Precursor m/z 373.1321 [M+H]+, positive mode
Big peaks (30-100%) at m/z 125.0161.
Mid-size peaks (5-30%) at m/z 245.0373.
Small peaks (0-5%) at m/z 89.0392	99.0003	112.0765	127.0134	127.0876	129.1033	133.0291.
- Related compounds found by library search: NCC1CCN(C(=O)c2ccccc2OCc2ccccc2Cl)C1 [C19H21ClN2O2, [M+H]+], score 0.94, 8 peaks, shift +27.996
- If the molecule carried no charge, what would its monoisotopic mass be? 372.1241
- Based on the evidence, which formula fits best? C20H21ClN2O3
- Major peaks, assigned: 245.0373 C14H10ClO2+; 125.0161 C7H6Cl+; 112.0765 C6H10NO+
- Groups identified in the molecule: amide, benzene ring, piperidine, aryl chloride
- Structure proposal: NC(=O)C1CCN(C(=O)c2ccccc2OCc2ccccc2Cl)CC1
- Common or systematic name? 1-{2-[(2-chlorophenyl)methoxy]benzoyl}piperidine-4-carboxamide
- Which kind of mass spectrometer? Bruker timsTOF Pro 2
- Energy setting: 40 eV
- CCS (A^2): 183.3
